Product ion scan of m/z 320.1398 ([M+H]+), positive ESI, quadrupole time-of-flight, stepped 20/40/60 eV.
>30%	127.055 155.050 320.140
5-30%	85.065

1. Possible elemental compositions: C19H17N3O2 (+1.4 ppm), C13H19F2N3O4 (-5.8 ppm), C8H19F2N5O6 (+6.8 ppm), C17H16F3N3 (+9.1 ppm), C16H21N3O2S (-9.2 ppm); 43 CHNOPSFCl formulas within 10 ppm
2. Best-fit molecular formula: C19H17N3O2
3. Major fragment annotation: 127.055 C10H7+; 85.065 C5H9O+
4. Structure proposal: N#Cc1nc(-c2cccc3ccccc23)oc1NCC1CCCO1
